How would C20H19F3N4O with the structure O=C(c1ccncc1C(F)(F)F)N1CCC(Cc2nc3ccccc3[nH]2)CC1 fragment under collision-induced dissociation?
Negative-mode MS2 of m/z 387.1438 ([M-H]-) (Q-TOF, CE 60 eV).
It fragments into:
99.005   3; 126.015   8 (C6H2F2N-); 130.053   6 (C8H6N2-); 131.062   5 (C8H7N2-); 146.022   100 (C6H3F3N-)
